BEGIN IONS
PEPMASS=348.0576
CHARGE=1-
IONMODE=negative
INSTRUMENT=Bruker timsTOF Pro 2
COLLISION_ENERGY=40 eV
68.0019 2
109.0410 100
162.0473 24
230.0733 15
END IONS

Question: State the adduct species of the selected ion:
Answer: [M-H]-
Question: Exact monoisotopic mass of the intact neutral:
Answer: 349.0645
Question: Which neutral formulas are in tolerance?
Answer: C15H16N3O3PS (-0.4 ppm), C14H12FN5O3S (+1.1 ppm), C16H13ClF5N (-2.3 ppm), C9H21ClN3O5PS (+5.9 ppm), C12H9F2N9S (-6.0 ppm); 104 CHNOPSFCl formulas within 10 ppm
Question: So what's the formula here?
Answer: C14H12FN5O3S
Question: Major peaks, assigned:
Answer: 162.0473 C8H5FN3-, 109.0410 C5H5N2O-
Question: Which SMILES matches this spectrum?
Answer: O=S(=O)(Cc1noc(C2CC2)n1)c1nnc(-c2ccccc2F)[nH]1
